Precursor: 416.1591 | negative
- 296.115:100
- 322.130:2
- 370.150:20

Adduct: [M+HCOO]-
Neutral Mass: 371.1594
Formula: C18H21N5O4
Fragments: 370.150 C18H20N5O4-, 296.115 C15H14N5O2-
Rdbe: 11
Smiles: CCN(Cc1ccc2c(c1)OCO2)c1ncnc2c1ncn2C(CO)CO
Name: 2-(6-{[(1,3-dioxaindan-5-yl)methyl](ethyl)amino}-9H-purin-9-yl)propane-1,3-diol
Instrument: Bruker timsTOF Pro 2
Collision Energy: 20/40/60 eV combined
Ccs: 208.4
